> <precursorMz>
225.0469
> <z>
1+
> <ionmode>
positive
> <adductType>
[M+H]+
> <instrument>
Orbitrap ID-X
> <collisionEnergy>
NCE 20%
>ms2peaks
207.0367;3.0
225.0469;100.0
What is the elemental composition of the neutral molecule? C10H6F2N2O2. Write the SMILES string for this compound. O=C(O)c1ccn(-c2c(F)cccc2F)n1. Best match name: 1-(2,6-difluorophenyl)-1H-pyrazole-3-carboxylic acid.
